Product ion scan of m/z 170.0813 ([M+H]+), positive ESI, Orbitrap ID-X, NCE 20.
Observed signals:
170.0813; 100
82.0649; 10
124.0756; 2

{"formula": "C8H11NO3", "fragments": "82.0649 C5H8N+", "smiles": "Cc1oc(C(C)C)nc1C(=O)O", "name": "2-isopropyl-5-methyloxazole-4-carboxylic acid"}
